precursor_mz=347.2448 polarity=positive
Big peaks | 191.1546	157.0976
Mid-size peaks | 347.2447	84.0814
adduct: [M+H]+
candidate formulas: C19H30N4O2 (+1.9 ppm), C16H31F5N2 (-9.3 ppm), C15H26N10 (+9.6 ppm); 18 CHNOPSFCl formulas within 10 ppm
formula: C19H30N4O2
smiles: O1CCN(C)CC1CNC(=O)N1CCC(N(C)c2ccccc2)CC1
instrument: Bruker timsTOF Pro 2
collision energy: 20 eV
ccs: 188.6
